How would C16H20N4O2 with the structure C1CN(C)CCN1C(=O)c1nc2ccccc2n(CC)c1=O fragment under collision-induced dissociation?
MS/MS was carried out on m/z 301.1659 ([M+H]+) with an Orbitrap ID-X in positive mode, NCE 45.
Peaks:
173.0710 = 100 | 145.0395 = 61 | 99.0915 = 47 | 175.0866 = 36 | 258.1238 = 30 | 244.1081 = 27 | 191.0814 = 21 | 145.0759 = 19 | 301.1662 = 12 | 85.0758 = 11 | 230.0928 = 7
